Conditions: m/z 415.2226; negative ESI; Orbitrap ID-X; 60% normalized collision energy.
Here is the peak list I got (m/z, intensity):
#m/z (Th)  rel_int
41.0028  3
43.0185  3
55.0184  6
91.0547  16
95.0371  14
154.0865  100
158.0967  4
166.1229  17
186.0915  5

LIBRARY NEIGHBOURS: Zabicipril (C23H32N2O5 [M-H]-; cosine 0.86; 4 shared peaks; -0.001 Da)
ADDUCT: [M-H]-
NEUTRAL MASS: 416.2311
FORMULA: C23H32N2O5
SMILES: CCOC(=O)C(CCc1ccccc1)NC(C)C(=O)N1C(C(=O)O)CC2CCCC21
NAME: Ramipril (Altace)
